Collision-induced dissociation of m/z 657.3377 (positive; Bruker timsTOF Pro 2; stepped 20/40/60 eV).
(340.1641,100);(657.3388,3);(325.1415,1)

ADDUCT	[2M+Na]+
FORMULA	C17H23N3O3
